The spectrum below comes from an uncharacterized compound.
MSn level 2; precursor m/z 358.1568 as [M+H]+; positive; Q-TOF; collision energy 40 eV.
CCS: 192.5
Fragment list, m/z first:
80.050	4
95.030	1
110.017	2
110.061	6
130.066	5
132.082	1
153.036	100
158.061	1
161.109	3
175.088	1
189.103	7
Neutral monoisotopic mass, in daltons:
357.1489
What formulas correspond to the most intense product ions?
153.036 C8H6FO2+
Suggest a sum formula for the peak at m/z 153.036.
C8H6FO2+
Name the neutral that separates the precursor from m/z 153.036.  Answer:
C11H15N3O
From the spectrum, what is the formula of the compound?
C19H20FN3O3
Give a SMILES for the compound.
COc1ccc(C(=O)NCC2CC(=O)N(C)C2c2ccncc2)c(F)c1
